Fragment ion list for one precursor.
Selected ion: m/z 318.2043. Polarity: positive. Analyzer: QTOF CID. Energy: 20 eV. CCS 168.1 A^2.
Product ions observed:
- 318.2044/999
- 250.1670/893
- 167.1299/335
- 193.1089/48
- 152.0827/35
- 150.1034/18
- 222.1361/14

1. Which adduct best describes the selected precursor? [M+H]+
2. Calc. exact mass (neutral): 317.1964
3. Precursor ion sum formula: C15H24N7O+
4. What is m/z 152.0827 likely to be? C7H10N3O+
5. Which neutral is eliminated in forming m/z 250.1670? C3H4N2
6. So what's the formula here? C15H23N7O
7. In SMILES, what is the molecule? Cn1cnnc1C1CCCN(C(=O)NCCCn2ccnc2)C1
